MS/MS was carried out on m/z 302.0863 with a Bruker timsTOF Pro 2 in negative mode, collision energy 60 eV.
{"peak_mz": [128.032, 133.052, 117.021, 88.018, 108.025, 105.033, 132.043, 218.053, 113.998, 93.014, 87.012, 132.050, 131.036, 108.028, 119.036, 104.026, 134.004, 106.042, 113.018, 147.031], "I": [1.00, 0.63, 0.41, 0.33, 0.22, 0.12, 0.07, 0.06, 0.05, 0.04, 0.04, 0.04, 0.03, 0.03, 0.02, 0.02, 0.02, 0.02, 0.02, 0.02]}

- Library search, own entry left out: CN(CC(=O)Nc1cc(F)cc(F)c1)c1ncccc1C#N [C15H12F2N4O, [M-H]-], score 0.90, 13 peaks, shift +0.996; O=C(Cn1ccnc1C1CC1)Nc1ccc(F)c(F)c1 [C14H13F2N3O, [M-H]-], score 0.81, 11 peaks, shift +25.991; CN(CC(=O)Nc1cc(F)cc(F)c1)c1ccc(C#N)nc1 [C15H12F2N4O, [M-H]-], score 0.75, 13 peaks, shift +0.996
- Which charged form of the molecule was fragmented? [M-H]-
- Monoisotopic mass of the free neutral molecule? 303.0932
- Possible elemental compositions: C16H15ClFN3 (-0.9 ppm), C14H11F2N5O (+1.4 ppm), C11H24Cl2NO2P (+4.6 ppm), C16H14FNO4 (+9.5 ppm), C9H18FNO9 (-9.8 ppm); 44 CHNOPSFCl formulas within 10 ppm
- Assigned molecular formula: C14H11F2N5O
- Report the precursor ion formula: C14H10F2N5O-
- Unsaturation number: 11
- Structure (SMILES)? CN(CC(=O)Nc1cc(F)cc(F)c1)c1nccnc1C#N
